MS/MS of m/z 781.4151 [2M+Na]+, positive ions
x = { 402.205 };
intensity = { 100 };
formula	C24H29NO3
instrument	Bruker timsTOF Pro 2
collision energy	stepped 20/40/60 eV
ccs	274.8
